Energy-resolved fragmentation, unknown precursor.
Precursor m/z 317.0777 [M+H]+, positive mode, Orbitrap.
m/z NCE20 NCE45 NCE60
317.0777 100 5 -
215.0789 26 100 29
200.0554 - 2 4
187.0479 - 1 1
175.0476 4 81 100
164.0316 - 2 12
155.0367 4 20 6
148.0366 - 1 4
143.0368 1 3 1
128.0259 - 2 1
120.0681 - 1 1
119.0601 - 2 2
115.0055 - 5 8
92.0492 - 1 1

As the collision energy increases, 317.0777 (C13H13ClF3N4+) gives way to 175.0476 (C7H6F3N2+) as the dominant ion.
Fragments	215.0789 C10H10F3N2+, 175.0476 C7H6F3N2+, 155.0367 C7H8ClN2+
Formula	C13H12ClF3N4
Smiles	FC(F)(F)c1ccc(N2CC(Cn3cc(Cl)cn3)C2)nc1
